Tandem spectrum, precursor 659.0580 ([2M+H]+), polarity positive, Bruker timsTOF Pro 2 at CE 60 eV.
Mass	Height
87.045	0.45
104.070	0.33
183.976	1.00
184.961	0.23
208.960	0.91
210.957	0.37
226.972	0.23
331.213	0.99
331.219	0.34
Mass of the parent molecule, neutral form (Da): 329.0263
What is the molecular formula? C13H16BrNO4
Ion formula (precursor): C26H33Br2N2O8+
Main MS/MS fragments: 208.960 C9H6BrO+, 183.976 C7H7BrN+, 87.045 C4H7O2+
Which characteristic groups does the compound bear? carboxylic acid; amide; methoxy; benzene ring; aryl bromide
Which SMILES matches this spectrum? COCCC(=O)NC(CC(=O)O)c1cccc(Br)c1
